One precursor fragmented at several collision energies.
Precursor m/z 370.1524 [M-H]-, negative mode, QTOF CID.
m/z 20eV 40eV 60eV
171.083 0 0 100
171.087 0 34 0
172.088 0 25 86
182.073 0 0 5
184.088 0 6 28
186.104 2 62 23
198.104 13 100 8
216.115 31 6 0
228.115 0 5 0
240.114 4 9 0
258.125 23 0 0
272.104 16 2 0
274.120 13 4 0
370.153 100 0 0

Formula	C18H21N5O4
Smiles	Cc1noc(COCC(=O)Nc2cc(-c3ccccc3C)nn2CCO)n1
